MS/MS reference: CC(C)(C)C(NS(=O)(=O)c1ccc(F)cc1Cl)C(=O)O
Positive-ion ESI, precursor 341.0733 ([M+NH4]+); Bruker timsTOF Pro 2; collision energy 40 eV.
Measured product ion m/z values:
strong (>30%): 192.9540 [C6H3ClFO2S+] 144.9855 278.0415 [C11H14ClFNO2S+]
medium (5-30%): 156.9969 128.9912 84.0811 [C5H10N+] 144.9905 279.0488
weak (<5%): 194.9709 128.9978 194.9665
